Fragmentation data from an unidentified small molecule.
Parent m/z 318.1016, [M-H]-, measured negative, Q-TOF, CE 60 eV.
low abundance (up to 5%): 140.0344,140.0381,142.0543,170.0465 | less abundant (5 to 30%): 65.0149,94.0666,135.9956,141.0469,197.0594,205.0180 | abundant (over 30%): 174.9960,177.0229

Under [M-H]-, neutral M equals 318.1016 + 1.0073 = 319.1089 Da.
Taking C16H18ClN3O2 from the 54 candidates at 10 ppm (+0.4 ppm error, RDBE 9).
Observed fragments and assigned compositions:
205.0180 C10H6ClN2O-, loss of C6H11NO
177.0229 C9H6ClN2-, loss of C7H11NO2
142.0543 C9H6N2-, loss of C7H11ClNO2
140.0381 C9H4N2-, loss of C7H13ClNO2
94.0666 C6H8N-, loss of C10H9ClN2O2
65.0149 C3HN2-, loss of C13H16ClNO2
Substructure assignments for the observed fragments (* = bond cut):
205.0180 *C(=O)c1cc(-c2ccc(Cl)cc2)n[nH]1
177.0229 *c1cc(-c2ccc(Cl)cc2)n[nH]1
142.0543 *c1ccc(-c2cc(*)[nH]n2)cc1
140.0381 *c1ccc(-c2cc(*)[nH]n2)cc1
Correct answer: CN(CC1(CO)CC1)C(=O)c1cc(-c2ccc(Cl)cc2)n[nH]1 with formula C16H18ClN3O2
